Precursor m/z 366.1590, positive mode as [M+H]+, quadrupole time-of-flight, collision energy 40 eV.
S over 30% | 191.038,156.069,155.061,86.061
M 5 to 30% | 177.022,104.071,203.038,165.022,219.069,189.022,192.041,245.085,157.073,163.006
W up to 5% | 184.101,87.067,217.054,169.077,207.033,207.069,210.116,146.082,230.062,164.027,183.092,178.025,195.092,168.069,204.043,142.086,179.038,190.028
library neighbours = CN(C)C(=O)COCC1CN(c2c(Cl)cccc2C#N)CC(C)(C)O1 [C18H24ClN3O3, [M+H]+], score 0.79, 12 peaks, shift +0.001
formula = C18H24ClN3O3
groups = amide, aniline nitrogen, nitrile, benzene ring, morpholine, aryl chloride
name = 2-{[4-(3-chloro-4-cyanophenyl)-6,6-dimethylmorpholin-2-yl]methoxy}-N,N-dimethylacetamide
smiles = CN(C)C(=O)COCC1CN(c2ccc(C#N)c(Cl)c2)CC(C)(C)O1
